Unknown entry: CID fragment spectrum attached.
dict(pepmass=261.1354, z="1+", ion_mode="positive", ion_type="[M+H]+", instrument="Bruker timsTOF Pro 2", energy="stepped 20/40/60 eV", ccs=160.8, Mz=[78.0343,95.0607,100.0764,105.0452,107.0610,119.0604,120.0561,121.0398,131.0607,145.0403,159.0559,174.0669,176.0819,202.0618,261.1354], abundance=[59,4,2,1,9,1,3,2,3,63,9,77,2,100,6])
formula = C13H16N4O2
smiles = CC(C)NC(=O)CNc1cc(=O)n2ccccc2n1
